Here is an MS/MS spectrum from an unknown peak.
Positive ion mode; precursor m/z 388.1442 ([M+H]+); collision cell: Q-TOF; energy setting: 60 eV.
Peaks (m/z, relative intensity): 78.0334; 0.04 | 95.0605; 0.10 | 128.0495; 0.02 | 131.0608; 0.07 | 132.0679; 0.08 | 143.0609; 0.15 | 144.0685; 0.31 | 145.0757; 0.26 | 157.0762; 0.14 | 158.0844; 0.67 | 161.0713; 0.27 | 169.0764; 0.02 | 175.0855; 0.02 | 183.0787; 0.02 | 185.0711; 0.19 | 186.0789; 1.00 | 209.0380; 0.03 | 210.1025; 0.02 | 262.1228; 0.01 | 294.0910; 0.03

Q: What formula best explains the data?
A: C18H21N5O3S
Q: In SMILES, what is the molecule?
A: CN(C)S(=O)(=O)c1ccc2c(c1)nc(CCC(=O)Nc1cccnc1)n2C
Q: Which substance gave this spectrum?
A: 3-[5-(dimethylsulfamoyl)-1-methyl-1H-1,3-benzodiazol-2-yl]-N-(pyridin-3-yl)propanamide
